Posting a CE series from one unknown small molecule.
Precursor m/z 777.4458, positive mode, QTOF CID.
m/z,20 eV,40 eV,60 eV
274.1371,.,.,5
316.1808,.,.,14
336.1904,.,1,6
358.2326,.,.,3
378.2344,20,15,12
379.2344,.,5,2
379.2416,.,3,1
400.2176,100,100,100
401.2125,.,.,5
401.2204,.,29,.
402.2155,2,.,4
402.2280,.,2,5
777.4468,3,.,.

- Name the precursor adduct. [2M+Na]+
- Interpreted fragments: 400.2176 C21H29F2N3NaO+
- Write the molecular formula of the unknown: C21H29F2N3O
- Canonical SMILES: CC(C)Cn1cc(C(F)F)c(C(=O)Nc2c(C(C)C)cccc2C(C)C)n1
